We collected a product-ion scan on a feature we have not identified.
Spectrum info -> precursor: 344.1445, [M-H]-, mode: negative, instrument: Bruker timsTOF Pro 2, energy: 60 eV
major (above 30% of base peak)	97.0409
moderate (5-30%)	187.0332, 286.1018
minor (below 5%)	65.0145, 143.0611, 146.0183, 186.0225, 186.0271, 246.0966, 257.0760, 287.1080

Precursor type [M-H]-; M(neutral) = 344.1445 + 1.0073 = 345.1518 Da.
Formula: C18H23N3O2S, +2.0 ppm, RDBE 9 (one of 58 candidates at 10 ppm).
Diagnostic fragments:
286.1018 C15H16N3OS-, loss of C3H6O
187.0332 C10H7N2S-, loss of C8H15NO2
186.0271 C10H6N2S-, loss of C8H16NO2
So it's CCC(=O)Nc1nc(-c2ccc(CCC(C)NC(C)=O)cc2)cs1, which fits C18H23N3O2S.
Stereochemistry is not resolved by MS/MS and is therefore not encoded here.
